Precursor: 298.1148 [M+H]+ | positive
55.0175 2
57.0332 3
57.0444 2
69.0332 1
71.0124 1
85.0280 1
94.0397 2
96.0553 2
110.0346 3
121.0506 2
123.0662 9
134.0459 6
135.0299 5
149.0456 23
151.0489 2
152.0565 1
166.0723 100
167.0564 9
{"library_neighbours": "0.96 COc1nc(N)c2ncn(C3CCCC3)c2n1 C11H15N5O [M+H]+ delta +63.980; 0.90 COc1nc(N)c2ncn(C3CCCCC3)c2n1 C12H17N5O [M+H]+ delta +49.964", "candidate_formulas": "C7H11F4N9 (+0.6 ppm), C11H15N5O5 (+0.7 ppm), C11H21ClFN3OS (-0.9 ppm), C9H17F2N5O2S (+1.4 ppm), C13H25Cl2NS (-3.2 ppm); 16 CHNOPSFCl formulas within 5 ppm", "formula": "C11H15N5O5", "smiles": "COc1nc(N)c2ncn(C3OC(CO)C(O)C3O)c2n1", "name": "Spongosine", "instrument": "Orbitrap ID-X", "collision_energy": "NCE 60%"}
